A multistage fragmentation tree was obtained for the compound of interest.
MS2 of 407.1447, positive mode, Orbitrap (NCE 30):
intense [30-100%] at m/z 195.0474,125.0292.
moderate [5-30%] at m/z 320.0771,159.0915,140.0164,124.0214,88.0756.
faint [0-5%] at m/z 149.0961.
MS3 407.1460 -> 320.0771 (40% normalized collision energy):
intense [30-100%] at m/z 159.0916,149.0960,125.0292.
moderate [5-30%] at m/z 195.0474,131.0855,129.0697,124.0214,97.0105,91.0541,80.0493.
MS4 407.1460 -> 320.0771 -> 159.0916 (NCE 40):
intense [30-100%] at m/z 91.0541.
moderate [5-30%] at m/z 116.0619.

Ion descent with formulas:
C20H27N2O3S2+ -(C4H9NO)-> C16H18NO2S2+
Question: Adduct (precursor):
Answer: [M+H]+
Question: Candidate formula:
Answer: C20H26N2O3S2
Question: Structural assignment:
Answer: C1COCCN1C(CNS(=O)(=O)c1ccc2c(c1)CCCC2)c1cccs1
